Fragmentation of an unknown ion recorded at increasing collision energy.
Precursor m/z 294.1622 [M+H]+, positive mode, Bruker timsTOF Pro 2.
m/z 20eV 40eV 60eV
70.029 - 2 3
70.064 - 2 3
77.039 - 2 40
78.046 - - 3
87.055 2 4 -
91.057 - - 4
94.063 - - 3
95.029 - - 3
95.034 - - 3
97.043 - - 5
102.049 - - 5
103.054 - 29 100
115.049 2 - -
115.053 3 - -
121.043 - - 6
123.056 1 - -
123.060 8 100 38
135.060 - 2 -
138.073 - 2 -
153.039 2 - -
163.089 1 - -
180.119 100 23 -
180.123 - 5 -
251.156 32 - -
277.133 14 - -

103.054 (C8H7+) becomes the base peak at high energy, while 180.119 (C11H15FN+) holds that role at low energy.
{"formula": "C15H20FN3O2", "smiles": "CC(NC(N)=O)C(=O)N(CCc1cccc(F)c1)C1CC1"}
